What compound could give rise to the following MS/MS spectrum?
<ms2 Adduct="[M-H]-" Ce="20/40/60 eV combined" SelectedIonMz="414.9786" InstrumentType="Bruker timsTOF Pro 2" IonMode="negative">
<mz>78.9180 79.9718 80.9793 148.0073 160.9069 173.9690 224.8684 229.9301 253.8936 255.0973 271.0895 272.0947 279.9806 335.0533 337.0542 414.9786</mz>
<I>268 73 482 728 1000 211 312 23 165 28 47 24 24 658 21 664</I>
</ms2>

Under [M-H]-, neutral M equals 414.9786 + 1.0073 = 415.9859 Da.
The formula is C15H17BrN2O3S2 (-1.3 ppm, RDBE 8).
Sub-formulas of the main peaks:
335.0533 C15H15N2O3S2-, loss of hydrogen bromide (BrH)
253.8936 C5H5BrNO2S2-, loss of C10H11NO
224.8684 C4H2BrO2S2-, loss of C11H14N2O
173.9690 C5H4NO2S2-, loss of C10H12BrNO
160.9069 C4H2BrS-, loss of C11H14N2O3S
80.9793 C4HS-, loss of C11H15BrN2O3S
79.9718 C4S-, loss of C11H16BrN2O3S
78.9180 Br-, loss of C15H16N2O3S2; bromide
What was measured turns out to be CCc1ccccc1NC(=O)CN(C)S(=O)(=O)c1ccc(Br)s1, i.e. C15H17BrN2O3S2.
